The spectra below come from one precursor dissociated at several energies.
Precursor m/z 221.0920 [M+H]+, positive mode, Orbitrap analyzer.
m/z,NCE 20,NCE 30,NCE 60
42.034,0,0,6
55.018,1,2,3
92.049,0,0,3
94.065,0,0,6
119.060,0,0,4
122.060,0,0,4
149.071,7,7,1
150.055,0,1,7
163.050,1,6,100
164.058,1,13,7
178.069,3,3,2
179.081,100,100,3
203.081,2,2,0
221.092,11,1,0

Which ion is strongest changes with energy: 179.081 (C9H11N2O2+) at the low end, 163.050 (C8H7N2O2+) at the high end.
Formula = C11H12N2O3
Smiles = CN1CCC(=O)Nc2cc(C(=O)O)ccc21
